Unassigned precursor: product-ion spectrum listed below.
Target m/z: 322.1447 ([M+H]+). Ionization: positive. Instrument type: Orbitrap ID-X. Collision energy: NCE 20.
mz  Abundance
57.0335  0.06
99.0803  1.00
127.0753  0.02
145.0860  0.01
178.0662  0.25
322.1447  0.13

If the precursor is [M+H]+, then M = 322.1447 - 1.0073 = 321.1374 Da.
Taking C17H20FNO4 from the 23 candidates at 5 ppm (-0.7 ppm error, RDBE 8).
Candidate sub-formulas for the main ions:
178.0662 C10H9FNO+, loss of C7H12O3
99.0803 C6H11O+, loss of C11H10FNO3
57.0335 C3H5O+, loss of C14H16FNO3
Bond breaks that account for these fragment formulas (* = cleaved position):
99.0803 *C1(C)CCCOC1
Verdict: 6-fluoro-2-(3-methyloxane-3-carbonyl)-1,2,3,4-tetrahydroisoquinoline-7-carboxylic acid, formula C17H20FNO4, SMILES CC1(C(=O)N2CCc3cc(F)c(C(=O)O)cc3C2)CCCOC1.
